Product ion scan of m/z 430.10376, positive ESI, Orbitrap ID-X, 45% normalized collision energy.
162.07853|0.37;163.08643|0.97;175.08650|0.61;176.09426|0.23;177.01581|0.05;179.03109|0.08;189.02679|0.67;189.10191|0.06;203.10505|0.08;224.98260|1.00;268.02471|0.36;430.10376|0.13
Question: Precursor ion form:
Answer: [M+H]+
Question: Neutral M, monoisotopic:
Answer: 429.0970
Question: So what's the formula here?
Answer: C18H18F3N3O4S
Question: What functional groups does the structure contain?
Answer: sulfonamide, benzene ring, furan, pyrazole, trifluoromethyl
Question: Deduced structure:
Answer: Cc1nn(CCNS(=O)(=O)c2ccc(OC(F)(F)F)cc2)c(C)c1-c1ccco1
